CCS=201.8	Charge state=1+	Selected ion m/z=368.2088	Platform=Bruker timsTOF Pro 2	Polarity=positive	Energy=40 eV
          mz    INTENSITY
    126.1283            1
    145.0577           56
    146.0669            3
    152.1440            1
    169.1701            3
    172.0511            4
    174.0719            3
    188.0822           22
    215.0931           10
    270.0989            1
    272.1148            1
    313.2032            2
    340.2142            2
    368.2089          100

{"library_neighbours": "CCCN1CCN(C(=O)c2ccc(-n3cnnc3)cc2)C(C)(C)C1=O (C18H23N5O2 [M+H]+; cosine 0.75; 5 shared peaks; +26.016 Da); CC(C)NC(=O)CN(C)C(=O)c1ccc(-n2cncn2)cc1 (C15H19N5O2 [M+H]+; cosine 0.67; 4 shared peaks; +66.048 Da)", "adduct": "[M+H]+", "neutral_mass": "367.2008", "candidate_formulas": "C20H25N5O2 (+1.9 ppm), C18H30N3O3P (-2.6 ppm), C15H26ClN9 (+4.2 ppm); 35 CHNOPSFCl formulas within 10 ppm", "formula": "C20H25N5O2", "precursor_ion": "C20H26N5O2+", "name": "3-(cyclohexylmethyl)-4-[4-(4H-1,2,4-triazol-4-yl)benzoyl]piperazin-2-one", "smiles": "n1cn(-c2ccc(C(=O)N3CCNC(=O)C3CC3CCCCC3)cc2)cn1"}
